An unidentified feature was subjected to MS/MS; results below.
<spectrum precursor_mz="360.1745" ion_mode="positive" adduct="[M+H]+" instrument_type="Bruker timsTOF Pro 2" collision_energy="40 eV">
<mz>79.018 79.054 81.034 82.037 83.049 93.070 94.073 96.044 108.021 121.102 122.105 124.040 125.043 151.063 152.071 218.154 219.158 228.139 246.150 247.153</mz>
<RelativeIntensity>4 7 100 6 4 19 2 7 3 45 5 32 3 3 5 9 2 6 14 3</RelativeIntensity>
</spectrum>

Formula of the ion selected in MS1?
C19H26N3O2S+
Deduce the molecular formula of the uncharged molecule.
C19H25N3O2S
Annotation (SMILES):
CC(NC(=O)c1ccc(CSc2nccn2C)o1)C1CC2CCC1C2
What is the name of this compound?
N-(1-{bicyclo[2.2.1]heptan-2-yl}ethyl)-5-{[(1-methyl-1H-imidazol-2-yl)sulfanyl]methyl}furan-2-carboxamide
